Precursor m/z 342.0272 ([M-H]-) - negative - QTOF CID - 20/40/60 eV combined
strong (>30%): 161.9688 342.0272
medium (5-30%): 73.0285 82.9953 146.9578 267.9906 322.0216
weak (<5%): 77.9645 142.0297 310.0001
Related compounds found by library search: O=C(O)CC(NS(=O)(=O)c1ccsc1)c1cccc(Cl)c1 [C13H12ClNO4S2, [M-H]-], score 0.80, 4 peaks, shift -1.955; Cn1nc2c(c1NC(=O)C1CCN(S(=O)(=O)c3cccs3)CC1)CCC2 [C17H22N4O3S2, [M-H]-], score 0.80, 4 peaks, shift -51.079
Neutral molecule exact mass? 343.0348
Neutral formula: C14H14FNO4S2
Write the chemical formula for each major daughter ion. 322.0216 C14H12NO4S2-; 267.9906 C11H7FNO2S2-; 161.9688 C4H4NO2S2-; 146.9578 C4H3O2S2-; 73.0285 C3H5O2-
What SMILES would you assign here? COC(=O)CC(NS(=O)(=O)c1ccsc1)c1ccc(F)cc1
